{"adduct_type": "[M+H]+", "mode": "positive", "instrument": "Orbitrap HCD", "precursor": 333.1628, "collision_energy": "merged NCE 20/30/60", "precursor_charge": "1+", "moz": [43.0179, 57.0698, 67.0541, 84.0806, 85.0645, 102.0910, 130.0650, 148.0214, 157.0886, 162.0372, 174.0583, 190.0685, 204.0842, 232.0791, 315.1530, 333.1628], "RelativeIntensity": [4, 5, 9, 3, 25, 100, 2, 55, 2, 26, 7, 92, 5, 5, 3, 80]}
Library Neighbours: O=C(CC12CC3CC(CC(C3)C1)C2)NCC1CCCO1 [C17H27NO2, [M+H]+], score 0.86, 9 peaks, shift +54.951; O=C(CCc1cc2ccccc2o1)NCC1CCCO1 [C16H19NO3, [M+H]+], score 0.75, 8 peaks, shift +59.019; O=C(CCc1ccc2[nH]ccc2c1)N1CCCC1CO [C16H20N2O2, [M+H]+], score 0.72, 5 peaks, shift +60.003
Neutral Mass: 332.1558
Formula: C18H24N2O2S
Diagnostic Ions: 57.0698 = butyl cation
Smiles: CCCn1cc(SCC(=O)NCC2CCCO2)c2ccccc21
